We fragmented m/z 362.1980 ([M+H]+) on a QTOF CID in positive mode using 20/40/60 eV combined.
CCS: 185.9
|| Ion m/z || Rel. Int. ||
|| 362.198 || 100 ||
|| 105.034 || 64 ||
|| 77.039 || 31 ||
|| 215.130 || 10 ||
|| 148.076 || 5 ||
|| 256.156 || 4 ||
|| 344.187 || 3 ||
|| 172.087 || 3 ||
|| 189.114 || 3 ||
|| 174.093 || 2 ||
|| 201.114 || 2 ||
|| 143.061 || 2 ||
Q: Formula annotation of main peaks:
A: 256.156 C14H18N5+, 215.130 C12H15N4+, 148.076 C9H10NO+, 105.034 C7H5O+, 77.039 C6H5+
Q: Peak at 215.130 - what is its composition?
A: C12H15N4+
Q: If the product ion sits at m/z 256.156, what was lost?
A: C7H6O
Q: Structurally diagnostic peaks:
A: 105.034 = benzoyl; 77.039 = phenyl
Q: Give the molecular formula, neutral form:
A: C21H23N5O
Q: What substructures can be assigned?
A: amide, aniline nitrogen, benzene ring, piperazine, pyrimidine
Q: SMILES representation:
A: N(C)(C)c1nc(N2CCN(C(=O)c3ccccc3)CC2)nc2ccccc12
